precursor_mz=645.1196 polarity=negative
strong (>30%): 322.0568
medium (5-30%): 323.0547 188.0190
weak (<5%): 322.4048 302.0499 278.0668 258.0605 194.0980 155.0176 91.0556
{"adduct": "[2M-H]-", "neutral_mass": "323.0628", "formula": "C15H14FNO4S", "precursor_ion": "C30H27F2N2O8S2-", "fragments": "188.0190 C7H7FNO2S-; 155.0176 C7H7O2S-", "smiles": "c1ccc(C)c(S(=O)(=O)NCc2cccc(C(=O)O)c2)c1F", "instrument": "Bruker timsTOF Pro 2", "collision_energy": "20/40/60 eV combined", "ccs": "230.2"}
